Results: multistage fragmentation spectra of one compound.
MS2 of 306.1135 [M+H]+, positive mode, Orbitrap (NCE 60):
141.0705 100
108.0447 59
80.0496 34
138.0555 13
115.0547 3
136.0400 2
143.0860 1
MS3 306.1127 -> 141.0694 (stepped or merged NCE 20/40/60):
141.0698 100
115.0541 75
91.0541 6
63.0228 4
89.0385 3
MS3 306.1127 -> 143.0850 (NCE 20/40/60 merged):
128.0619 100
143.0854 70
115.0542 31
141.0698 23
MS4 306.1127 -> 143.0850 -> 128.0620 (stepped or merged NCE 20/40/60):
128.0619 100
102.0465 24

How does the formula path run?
C19H16NO3+ -(C8H7NO3)-> C11H9+
C19H16NO3+ -(C8H5NO3)-> C11H11+ -(CH3)-> C10H8+
Identify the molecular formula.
C19H15NO3
SMILES:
O=C(Cc1ccc2ccccc2c1)Nc1ccc2c(c1)OCO2
